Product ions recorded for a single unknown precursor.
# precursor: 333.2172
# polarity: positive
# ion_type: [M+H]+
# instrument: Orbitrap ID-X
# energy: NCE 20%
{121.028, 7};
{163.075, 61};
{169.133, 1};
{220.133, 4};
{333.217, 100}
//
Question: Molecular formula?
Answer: C19H28N2O3
Question: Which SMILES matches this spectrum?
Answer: CC(C)Oc1ccc(C(=O)N2CCCN(C3CCOC3)CC2)cc1
